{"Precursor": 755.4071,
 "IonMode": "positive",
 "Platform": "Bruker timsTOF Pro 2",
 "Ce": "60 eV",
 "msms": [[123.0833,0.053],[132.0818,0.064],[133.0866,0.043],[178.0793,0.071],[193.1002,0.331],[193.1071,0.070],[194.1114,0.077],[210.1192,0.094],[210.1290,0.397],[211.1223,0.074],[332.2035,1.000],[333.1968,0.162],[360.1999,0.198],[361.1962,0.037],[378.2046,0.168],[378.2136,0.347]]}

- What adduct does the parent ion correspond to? [2M+H]+
- Molecular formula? C24H27NO3
- Which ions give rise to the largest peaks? 360.1999 C24H26NO2+; 332.2035 C23H26NO+; 210.1290 C15H16N+; 194.1114 C15H14+; 178.0793 C14H10+
- Proposed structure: O=C(O)C1CCC(CC(=O)N2Cc3ccccc3CC2c2ccccc2)CC1
